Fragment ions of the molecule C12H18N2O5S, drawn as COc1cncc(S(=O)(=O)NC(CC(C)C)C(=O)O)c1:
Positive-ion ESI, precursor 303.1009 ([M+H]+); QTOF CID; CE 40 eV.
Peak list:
-----
108.045 / 9
109.053 / 100
126.056 / 5
151.088 / 4
174.022 / 18
189.034 / 21
193.134 / 3
257.096 / 21
-----
